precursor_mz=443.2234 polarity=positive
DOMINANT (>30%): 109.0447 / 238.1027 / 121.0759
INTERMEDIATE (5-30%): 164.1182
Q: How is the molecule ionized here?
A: [M+H]+
Q: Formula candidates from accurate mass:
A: C22H27F5N4 (+1.2 ppm), C27H27FN4O (-1.7 ppm), C16H29F3N6O5 (+2.2 ppm), C29H30O4 (+3.9 ppm); 63 CHNOPSFCl formulas within 5 ppm
Q: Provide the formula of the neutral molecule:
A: C27H27FN4O
Q: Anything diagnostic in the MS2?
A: 109.0447 = fluorobenzyl
Q: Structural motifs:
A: amide, benzene ring, pyridine, indole, piperazine, aryl fluoride
Q: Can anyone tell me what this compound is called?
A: 3-{1-[(2-FLUOROPHENYL)METHYL]-1H-INDOL-3-YL}-1-[4-(PYRIDIN-2-YL)PIPERAZIN-1-YL]PROPAN-1-ONE
Q: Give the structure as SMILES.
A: C(c1ccccc1F)n1cc(CCC(=O)N2CCN(c3ccccn3)CC2)c2ccccc21
Q: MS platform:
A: Orbitrap ID-X
Q: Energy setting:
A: NCE 60%
